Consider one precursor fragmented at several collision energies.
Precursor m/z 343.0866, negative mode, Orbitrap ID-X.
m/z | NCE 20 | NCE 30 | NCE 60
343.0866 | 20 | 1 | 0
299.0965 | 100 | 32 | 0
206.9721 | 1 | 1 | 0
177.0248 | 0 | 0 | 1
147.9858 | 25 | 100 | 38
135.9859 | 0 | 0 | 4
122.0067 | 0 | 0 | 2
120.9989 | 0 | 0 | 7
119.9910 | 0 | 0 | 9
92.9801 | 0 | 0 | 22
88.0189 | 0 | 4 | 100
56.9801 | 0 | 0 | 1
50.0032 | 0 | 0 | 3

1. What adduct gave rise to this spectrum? [M-H]-
2. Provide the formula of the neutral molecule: C16H16N4O3S
3. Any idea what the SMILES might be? s1cc(C(=O)O)c2[nH]c(C(=O)N(Cc3ccnn3C)C3CC3)cc12
